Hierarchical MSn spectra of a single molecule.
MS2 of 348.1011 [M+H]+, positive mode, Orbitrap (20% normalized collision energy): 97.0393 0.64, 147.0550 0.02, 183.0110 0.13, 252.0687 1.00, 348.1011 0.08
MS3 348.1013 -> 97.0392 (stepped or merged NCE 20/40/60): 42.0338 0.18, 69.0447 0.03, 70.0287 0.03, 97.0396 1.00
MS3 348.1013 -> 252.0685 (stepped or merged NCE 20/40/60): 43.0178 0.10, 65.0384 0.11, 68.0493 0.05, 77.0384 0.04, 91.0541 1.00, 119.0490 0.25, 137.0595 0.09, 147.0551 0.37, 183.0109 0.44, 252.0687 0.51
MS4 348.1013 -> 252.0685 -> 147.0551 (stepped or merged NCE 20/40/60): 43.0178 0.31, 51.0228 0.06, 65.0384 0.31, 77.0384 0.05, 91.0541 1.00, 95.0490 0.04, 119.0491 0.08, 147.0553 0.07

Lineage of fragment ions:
C16H18N3O4S+ -(C12H13NO3S)-> C4H5N2O+
C16H18N3O4S+ -(C4H4N2O)-> C12H14NO3S+
Anyone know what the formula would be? C16H17N3O4S. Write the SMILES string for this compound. c1cc(C(C)=O)ccc1S(=O)(=O)N1CCC(Oc2ncccn2)C1.
